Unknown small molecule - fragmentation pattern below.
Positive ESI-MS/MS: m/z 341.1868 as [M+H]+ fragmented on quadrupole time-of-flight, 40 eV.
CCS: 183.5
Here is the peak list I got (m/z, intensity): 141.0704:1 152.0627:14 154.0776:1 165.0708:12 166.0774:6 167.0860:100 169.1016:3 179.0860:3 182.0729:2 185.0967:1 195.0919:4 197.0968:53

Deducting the [M+H]+ adduct from the precursor gives 341.1868 - 1.0073 = 340.1795 Da.
Q: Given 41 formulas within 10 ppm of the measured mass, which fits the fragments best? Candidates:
C11H26FN6O3P +2.1 ppm, 88%
C20H24N2O3 +2.4 ppm, 97%
C25H24O -9.4 ppm, 95%
The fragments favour C20H24N2O3 (+2.4 ppm; RDBE 10).
Subformula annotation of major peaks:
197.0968 C14H13O+, loss of C6H12N2O2
167.0860 C13H11+, loss of C7H14N2O3
166.0774 C13H10+, loss of C7H15N2O3
165.0708 C13H9+, loss of C7H16N2O3
152.0627 C12H8+, loss of C8H17N2O3
Candidate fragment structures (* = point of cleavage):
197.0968 *Cc1ccc(-c2ccccc2)cc1OC
167.0860 *Cc1ccc(-c2ccccc2)cc1*
166.0774 *Cc1ccc(-c2ccccc2)cc1*
165.0708 *Cc1ccc(-c2ccccc2)cc1*
It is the C20H24N2O3 compound drawn as COc1cc(-c2ccccc2)ccc1CN1CC(OC)CC1C(N)=O.
